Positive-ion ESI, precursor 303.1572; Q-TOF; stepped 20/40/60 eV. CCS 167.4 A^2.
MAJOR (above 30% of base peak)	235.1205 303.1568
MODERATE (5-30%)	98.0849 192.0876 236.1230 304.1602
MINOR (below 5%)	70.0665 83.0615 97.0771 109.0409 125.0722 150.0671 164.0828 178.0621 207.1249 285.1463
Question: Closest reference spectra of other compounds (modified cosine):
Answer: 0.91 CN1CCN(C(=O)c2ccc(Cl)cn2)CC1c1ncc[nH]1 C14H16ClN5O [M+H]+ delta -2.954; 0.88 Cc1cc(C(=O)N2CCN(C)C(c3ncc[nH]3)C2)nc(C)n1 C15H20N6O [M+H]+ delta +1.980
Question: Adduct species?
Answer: [M+H]+
Question: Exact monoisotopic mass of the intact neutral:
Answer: 302.1491
Question: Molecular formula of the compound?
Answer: C14H18N6O2
Question: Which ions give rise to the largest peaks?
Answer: 235.1205 C11H15N4O2+, 98.0849 C5H10N2+, 97.0771 C5H9N2+
Question: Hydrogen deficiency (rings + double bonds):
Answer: 9
Question: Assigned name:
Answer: 4-[3-(1H-imidazol-2-yl)-4-methylpiperazine-1-carbonyl]-6-methylpyrimidin-2-ol
Question: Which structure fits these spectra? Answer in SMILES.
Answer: O=C(c1cc(C)nc(O)n1)N1CCN(C)C(c2ncc[nH]2)C1
